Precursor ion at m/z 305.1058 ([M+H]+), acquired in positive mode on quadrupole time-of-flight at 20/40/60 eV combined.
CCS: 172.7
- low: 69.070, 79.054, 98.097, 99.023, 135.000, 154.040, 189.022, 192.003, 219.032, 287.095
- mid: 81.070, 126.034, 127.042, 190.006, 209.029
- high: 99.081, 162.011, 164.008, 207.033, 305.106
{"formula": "C16H17ClN2O2", "fragments": "207.033 C10H8ClN2O+, 162.011 C9H5ClN+, 99.081 C6H11O+", "smiles": "CC1(CNC(=O)c2ccc3ccc(Cl)cc3n2)CCCO1", "name": "7-chloro-N-[(2-methyloxolan-2-yl)methyl]quinoline-2-carboxamide"}
